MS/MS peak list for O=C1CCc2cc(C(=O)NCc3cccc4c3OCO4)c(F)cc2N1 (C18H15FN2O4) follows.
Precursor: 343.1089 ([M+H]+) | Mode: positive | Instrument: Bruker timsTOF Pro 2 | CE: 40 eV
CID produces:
77.040 7
79.056 4
105.035 4
135.045 100
164.051 3 C9H7FNO+
192.046 78 C10H7FNO2+
CCS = 180.4
